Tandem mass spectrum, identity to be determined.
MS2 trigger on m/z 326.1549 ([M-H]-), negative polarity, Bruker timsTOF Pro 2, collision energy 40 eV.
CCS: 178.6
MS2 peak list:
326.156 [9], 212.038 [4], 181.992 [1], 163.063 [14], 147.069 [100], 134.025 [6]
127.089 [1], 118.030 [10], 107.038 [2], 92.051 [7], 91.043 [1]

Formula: C15H25N3O3S
Smiles: CCC(=O)Nc1ccc(S(=O)(=O)NCCN(CC)CC)cc1
